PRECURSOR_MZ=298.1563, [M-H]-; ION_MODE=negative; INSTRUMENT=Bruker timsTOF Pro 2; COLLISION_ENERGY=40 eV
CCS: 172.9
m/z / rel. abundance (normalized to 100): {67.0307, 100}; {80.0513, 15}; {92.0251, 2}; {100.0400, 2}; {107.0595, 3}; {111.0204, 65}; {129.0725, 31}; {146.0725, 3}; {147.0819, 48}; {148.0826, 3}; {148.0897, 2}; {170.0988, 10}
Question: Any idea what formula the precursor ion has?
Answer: C17H20N3O2-
Question: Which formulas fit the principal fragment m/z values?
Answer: 170.0988 C12H12N-; 147.0819 C10H11O-; 129.0725 C10H9-; 80.0513 C5H6N-; 67.0307 C3H3N2-
Question: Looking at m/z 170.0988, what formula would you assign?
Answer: C12H12N-
Question: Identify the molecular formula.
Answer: C17H21N3O2
Question: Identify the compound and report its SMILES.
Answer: N1(C(=O)c2cc[nH]n2)CC(c2cc(C)ccc2C)OCC1C
